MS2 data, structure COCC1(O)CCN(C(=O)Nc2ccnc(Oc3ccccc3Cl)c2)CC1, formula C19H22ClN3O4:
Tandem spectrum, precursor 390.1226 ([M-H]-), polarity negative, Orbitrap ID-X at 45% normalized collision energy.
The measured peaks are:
41.9981 999 CNO-
44.9977 77
112.0766 337 C6H10NO-
202.0066 77 C11H5ClNO-
219.0333 630 C11H8ClN2O-
245.0128 180 C12H6ClN2O2-
347.1178 59
390.1253 58
